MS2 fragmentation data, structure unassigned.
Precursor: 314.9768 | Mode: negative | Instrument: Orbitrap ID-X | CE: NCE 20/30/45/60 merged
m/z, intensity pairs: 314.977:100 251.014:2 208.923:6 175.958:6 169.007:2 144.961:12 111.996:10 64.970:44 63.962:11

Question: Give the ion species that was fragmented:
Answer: [M-H]-
Question: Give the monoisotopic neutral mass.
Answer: 315.9840
Question: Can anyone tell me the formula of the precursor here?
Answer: C12H9Cl2N2O2S-
Question: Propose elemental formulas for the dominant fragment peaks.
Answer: 208.923 C6H3Cl2O2S-, 144.961 C6H3Cl2-, 64.970 HO2S-, 63.962 O2S-
Question: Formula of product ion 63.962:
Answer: O2S-
Question: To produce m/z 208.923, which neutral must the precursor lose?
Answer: C6H6N2
Question: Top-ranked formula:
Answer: C12H10Cl2N2O2S
Question: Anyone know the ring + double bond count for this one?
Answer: 8
Question: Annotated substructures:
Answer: sulfonamide; benzene ring; pyridine; aryl chloride
Question: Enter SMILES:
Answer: O=S(=O)(NCc1ccncc1)c1cc(Cl)ccc1Cl
Question: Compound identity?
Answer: 2,5-dichloro-N-(pyridin-4-ylmethyl)benzenesulfonamide
